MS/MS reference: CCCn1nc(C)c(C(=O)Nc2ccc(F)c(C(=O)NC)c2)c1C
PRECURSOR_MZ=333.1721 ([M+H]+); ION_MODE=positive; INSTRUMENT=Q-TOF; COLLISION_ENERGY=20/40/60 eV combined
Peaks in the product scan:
s (above 30% of base peak) at m/z 123.0557 [C6H7N2O+], 165.1026 [C9H13N2O+], 302.1307 [C16H17FN3O2+], 333.1725 [C17H22FN4O2+].
m (5-30%) at m/z 97.0765 [C5H9N2+], 139.1232 [C8H15N2+], 164.0148 [C8H3FNO2+].
w (below 5%) at m/z 260.0833 [C13H11FN3O2+].
Collision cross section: 175.1
